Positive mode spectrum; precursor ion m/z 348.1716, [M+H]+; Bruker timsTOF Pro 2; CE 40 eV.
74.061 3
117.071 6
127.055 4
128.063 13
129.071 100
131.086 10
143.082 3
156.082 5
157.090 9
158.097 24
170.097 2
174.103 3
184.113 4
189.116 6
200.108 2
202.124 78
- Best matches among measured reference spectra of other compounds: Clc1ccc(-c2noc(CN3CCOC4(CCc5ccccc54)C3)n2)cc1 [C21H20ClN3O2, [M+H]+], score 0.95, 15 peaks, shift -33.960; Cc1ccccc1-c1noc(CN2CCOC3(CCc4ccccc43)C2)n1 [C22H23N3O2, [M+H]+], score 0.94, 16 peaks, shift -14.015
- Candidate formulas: C9H24F2N7O3P (-0.9 ppm), C20H26ClNO2 (-2.5 ppm), C21H21N3O2 (+2.7 ppm), C13H25F4N3OS (-3.2 ppm), C13H28F3N3S2 (-9.7 ppm); 51 CHNOPSFCl formulas within 10 ppm
- Formula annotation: C21H21N3O2
- What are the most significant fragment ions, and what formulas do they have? 202.124 C13H16NO+; 158.097 C11H12N+; 129.071 C10H9+
- Sum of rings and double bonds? 13
- Name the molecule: 4'-[(3-phenyl-1,2,4-oxadiazol-5-yl)methyl]-2,3-dihydrospiro[indene-1,2'-morpholine]
- Give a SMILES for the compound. c1ccc(-c2noc(CN3CCOC4(CCc5ccccc54)C3)n2)cc1
